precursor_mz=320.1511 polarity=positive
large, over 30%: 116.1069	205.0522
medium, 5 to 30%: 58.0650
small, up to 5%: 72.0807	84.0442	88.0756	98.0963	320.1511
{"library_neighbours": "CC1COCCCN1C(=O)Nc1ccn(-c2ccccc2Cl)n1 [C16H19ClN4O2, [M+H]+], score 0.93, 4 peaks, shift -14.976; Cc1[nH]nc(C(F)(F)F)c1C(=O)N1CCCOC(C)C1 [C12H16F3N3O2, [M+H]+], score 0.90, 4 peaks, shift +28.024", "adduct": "[M+H]+", "formula": "C15H18FN5O2", "rdbe": "9", "smiles": "CC1COCCCN1C(=O)Nc1ccn(-c2ncccc2F)n1", "instrument": "Orbitrap ID-X", "collision_energy": "30% (normalized)"}
